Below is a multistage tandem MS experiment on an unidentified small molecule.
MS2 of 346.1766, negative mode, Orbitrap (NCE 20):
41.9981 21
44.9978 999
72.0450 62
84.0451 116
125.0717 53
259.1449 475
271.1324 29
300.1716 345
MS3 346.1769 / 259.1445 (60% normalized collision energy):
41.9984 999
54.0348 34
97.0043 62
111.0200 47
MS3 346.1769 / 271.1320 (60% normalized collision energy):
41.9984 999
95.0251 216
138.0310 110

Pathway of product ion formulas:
C18H24N3O4-, minus C3H7O2 gives C15H17N3O2-
1. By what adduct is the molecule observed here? [M+HCOO]-
2. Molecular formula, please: C17H23N3O2
3. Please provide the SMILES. CCc1onc(C)c1NC(=O)NC(C)c1cc(C)cc(C)c1
